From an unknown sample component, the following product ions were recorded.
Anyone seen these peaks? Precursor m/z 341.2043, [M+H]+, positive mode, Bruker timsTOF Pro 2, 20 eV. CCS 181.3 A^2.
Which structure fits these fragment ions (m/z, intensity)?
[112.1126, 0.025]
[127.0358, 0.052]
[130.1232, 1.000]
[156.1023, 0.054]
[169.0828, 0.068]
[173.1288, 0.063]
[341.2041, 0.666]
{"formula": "C18H26F2N2O2", "smiles": "CC(C)C(NC(=O)N1CCC(C)(CO)CC1)c1ccc(F)cc1F", "name": "N-[1-(2,4-difluorophenyl)-2-methylpropyl]-4-(hydroxymethyl)-4-methylpiperidine-1-carboxamide"}
